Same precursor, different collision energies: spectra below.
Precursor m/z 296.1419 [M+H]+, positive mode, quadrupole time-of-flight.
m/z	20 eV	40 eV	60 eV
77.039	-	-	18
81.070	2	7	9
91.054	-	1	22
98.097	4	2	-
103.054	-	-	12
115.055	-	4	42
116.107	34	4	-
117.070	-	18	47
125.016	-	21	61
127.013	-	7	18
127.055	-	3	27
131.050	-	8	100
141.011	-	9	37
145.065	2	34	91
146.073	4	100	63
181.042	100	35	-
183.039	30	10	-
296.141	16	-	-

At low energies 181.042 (C10H10ClO+) dominates the spectrum; 131.050 (C9H7O+) does so at high energies.
Which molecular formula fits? C16H22ClNO2. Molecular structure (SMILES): OC1CCC(NC2CCCOc3c(Cl)cccc32)CC1.
